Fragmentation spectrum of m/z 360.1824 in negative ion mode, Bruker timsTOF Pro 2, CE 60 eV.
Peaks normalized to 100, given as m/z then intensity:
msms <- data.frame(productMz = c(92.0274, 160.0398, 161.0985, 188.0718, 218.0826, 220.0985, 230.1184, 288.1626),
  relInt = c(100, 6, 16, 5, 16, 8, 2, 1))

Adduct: [M-H]-. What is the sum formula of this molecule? C20H27NO5. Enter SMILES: O=C(O)CCN(C(=O)c1cccc(OC2CCCC2)c1)C1CCOCC1.
